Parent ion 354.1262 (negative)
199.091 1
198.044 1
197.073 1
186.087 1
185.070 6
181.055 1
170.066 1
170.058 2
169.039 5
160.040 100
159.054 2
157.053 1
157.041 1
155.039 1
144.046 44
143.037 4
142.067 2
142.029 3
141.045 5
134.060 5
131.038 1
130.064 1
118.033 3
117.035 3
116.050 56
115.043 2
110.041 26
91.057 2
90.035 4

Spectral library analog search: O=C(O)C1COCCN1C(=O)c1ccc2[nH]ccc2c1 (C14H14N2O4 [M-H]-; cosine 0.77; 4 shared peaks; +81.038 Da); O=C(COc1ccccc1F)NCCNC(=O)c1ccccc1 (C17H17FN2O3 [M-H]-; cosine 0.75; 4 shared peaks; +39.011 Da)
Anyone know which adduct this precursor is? [M-H]-
Exact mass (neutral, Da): 355.1332
What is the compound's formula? C19H18FN3O3
Fragment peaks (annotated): 185.070 C11H9N2O-; 169.039 C10H5N2O-; 160.040 C9H6NO2-; 144.046 C9H6NO-; 141.045 C9H5N2-; 134.060 C8H8NO-; 116.050 C8H6N-; 110.041 C6H5FN-
SMILES: NC(=O)c1ccccc1CC(=O)NC1CCN(c2ccccc2F)C1=O
Instrument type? Bruker timsTOF Pro 2
Collision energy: 60 eV
CCS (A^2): 184.7
